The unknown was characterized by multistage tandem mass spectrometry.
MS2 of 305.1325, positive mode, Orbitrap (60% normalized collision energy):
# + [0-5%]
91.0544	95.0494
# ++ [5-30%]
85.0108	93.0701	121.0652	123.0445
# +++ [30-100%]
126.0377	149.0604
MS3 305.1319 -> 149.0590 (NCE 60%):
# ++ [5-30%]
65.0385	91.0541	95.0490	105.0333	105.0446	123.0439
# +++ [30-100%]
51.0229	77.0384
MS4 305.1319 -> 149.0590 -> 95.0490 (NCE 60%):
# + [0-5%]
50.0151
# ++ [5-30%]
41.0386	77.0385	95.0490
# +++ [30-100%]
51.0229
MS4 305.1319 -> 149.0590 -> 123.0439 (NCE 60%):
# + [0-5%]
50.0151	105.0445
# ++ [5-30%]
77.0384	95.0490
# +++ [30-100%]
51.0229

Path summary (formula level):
C16H21N2O2S+ -(C7H12N2S)-> C9H9O2+ -(C3H2O)-> C6H7O+
C16H21N2O2S+ -(C7H12N2S)-> C9H9O2+ -(C2H2)-> C7H7O2+
Adduct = [M+H]+
Formula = C16H20N2O2S
Smiles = Cc1nc(C)c(CN(C)Cc2ccc3c(c2)OCCO3)s1
Name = [(2,3-dihydro-1,4-benzodioxin-6-yl)methyl][(2,4-dimethyl-1,3-thiazol-5-yl)methyl]methylamine
